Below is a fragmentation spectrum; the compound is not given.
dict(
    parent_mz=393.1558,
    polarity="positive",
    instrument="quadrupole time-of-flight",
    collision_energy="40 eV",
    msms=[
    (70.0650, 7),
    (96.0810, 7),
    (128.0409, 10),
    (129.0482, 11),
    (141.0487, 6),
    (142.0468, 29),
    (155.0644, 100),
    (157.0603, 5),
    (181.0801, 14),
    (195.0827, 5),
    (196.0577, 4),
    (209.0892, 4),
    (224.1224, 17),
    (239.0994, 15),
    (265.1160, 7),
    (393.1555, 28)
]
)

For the [M+H]+ case the neutral comes to 393.1558 - 1.0073 = 392.1485 Da.
135 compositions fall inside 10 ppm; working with C19H22F2N4OS (+0.7 ppm; RDBE 10).
Given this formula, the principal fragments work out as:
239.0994 C12H13F2N2O+, loss of C7H10N2S
142.0468 C7H6F2N+, loss of C12H17N3OS
129.0482 C5H9N2S+, loss of C14H14F2N2O
96.0810 C6H10N+, loss of C13H13F2N3OS
70.0650 C4H8N+, loss of C15H15F2N3OS; pyrrolinium (proline/pyrrolidine immonium)
Structural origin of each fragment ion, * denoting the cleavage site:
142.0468 *CN(*)c1c(F)cccc1F
129.0482 *N(*)c1nc(C)c(C)s1
Match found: C19H22F2N4OS / Cc1nc(N2CCN(C3CCN(c4c(F)cccc4F)C3=O)CC2)sc1C
